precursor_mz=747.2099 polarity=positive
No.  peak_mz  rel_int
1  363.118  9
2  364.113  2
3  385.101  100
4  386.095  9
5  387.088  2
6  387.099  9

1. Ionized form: [2M+Na]+
2. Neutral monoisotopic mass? 362.1100
3. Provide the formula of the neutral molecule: C18H19FN2O3S
4. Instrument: Bruker timsTOF Pro 2
5. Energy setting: 20 eV
6. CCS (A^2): 270.9
